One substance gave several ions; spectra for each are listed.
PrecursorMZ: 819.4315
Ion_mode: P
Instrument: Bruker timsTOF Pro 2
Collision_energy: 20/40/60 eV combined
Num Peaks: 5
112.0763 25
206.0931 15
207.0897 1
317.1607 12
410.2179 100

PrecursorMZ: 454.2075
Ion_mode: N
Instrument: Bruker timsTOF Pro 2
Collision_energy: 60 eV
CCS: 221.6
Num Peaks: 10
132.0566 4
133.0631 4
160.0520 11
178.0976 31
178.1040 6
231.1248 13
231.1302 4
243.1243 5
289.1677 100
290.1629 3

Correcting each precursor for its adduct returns 409.2121 from 819.4315 as [2M+H]+, 409.2093 from 454.2075 as [M+HCOO]-.
Formula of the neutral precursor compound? C22H27N5O3
Interpreted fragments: from the [M+HCOO]- precursor, 289.1677 C15H21N4O2-; 231.1248 C12H15N4O-; 178.0976 C9H12N3O-; 160.0520 C8H6N3O-; 132.0566 C7H6N3-
Output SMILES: O=C(Nc1ccc(N2CCOCC2)nc1)C1CCN(C(=O)Nc2ccccc2)CC1
Compound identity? N4-[6-(morpholin-4-yl)pyridin-3-yl]-N1-phenylpiperidine-1,4-dicarboxamide
